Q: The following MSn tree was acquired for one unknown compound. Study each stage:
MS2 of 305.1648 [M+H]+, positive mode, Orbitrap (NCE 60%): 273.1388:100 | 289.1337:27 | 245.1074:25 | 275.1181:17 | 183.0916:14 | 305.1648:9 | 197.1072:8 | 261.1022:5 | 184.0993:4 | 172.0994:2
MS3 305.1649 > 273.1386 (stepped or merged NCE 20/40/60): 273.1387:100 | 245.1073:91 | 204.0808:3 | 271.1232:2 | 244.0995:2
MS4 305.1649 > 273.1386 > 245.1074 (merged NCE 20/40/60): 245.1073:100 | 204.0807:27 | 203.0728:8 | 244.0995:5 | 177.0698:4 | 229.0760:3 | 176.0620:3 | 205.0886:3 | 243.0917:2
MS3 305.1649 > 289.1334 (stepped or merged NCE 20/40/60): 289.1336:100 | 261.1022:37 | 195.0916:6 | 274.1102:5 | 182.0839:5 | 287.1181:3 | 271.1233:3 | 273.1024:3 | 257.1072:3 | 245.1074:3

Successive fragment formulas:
C20H21N2O+ -(CH4O)-> C19H17N2+ -(C2H4)-> C17H13N2+
C20H21N2O+ -(CH4)-> C19H17N2O+
formula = C20H20N2O
smiles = COc1ccccc1Nc1c2c(nc3ccccc13)CCCC2
